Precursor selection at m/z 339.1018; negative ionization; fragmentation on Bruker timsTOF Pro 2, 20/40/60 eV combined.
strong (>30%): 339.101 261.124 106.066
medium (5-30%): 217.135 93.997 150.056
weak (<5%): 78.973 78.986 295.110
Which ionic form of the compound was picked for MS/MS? [M-H]-
PRECURSOR_FORMULA: C15H19N2O5S-
Provide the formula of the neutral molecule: C15H20N2O5S
So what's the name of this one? 4-(1-methanesulfonylpiperidine-4-amido)-2-methylbenzoic acid
Propose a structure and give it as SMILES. Cc1cc(NC(=O)C2CCN(S(C)(=O)=O)CC2)ccc1C(=O)O
